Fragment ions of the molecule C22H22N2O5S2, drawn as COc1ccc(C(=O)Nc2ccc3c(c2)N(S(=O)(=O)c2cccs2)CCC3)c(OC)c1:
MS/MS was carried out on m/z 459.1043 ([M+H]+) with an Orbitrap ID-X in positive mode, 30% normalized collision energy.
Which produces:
Strong (> 30 %): m/z 165.055
Medium (5–30 %): m/z 311.139,312.147,459.104
Weak (≤ 5 %): m/z 139.075
